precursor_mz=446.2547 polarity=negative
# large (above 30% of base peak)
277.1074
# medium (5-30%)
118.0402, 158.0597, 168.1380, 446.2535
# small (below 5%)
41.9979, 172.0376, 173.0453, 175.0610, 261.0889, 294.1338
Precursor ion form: [M-H]-. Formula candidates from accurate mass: C19H38FN7S2 (+1.3 ppm), C20H38ClN5O4 (+1.7 ppm), C20H40F3NO4S (-2.3 ppm), C26H33N5O2 (-3.2 ppm), C15H39Cl2N9O2 (+3.6 ppm); 35 CHNOPSFCl formulas within 5 ppm. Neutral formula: C26H33N5O2. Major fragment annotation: 294.1338 C16H16N5O-; 277.1074 C16H13N4O-; 118.0402 C6H4N3-. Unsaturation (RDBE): 13. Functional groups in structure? amide; benzene ring; pyridine. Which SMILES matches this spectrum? CC(C)C1CCC(C(=O)NC(Cc2ccccc2)C(=O)NCc2nnc3ccccn23)CC1. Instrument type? Orbitrap ID-X. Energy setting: NCE 30.
